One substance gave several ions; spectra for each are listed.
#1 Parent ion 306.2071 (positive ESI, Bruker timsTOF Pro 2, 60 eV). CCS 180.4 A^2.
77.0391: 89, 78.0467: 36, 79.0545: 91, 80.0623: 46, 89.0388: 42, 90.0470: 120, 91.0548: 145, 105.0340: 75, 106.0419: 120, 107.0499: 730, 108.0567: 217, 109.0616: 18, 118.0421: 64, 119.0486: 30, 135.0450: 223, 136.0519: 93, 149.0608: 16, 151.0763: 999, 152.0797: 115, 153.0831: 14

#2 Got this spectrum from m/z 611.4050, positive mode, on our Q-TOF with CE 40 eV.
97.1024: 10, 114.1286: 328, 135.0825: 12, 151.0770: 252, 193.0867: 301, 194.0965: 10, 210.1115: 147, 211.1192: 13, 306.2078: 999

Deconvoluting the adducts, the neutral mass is 305.1998 from 306.2071 as [M+H]+; 305.1989 from 611.4050 as [2M+H]+.
Neutral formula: C18H27NO3. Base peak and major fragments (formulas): from the [2M+H]+ precursor, 306.2078 C18H28NO3+, 210.1115 C11H16NO3+, 193.0867 C11H13O3+, 151.0770 C9H11O2+, 114.1286 C7H16N+. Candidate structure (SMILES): COc1ccc(CCC(=O)NC2CCCCCC2)cc1OC.
